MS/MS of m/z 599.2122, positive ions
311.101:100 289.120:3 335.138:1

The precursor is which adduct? [2M+Na]+. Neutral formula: C15H16N2O4. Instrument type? Bruker timsTOF Pro 2. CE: 20 eV. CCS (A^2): 237.4.
